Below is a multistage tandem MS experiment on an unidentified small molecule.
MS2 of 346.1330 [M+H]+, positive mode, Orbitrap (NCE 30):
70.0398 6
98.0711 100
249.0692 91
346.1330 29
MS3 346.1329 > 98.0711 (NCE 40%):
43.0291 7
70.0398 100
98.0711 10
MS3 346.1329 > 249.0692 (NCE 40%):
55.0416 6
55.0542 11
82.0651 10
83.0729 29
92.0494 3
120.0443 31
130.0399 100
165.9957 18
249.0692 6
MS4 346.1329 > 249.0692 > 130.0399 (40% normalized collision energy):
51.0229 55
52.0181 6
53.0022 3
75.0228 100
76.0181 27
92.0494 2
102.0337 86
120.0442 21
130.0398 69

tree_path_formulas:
C16H20N5O2S+ -(C12H12N2O2S)-> C4H8N3+
C16H20N5O2S+ -(C4H7N3)-> C12H13N2O2S+
Formula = C16H19N5O2S
Smiles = CCn1cnnc1C1CCCCN1S(=O)(=O)c1cccc(C#N)c1
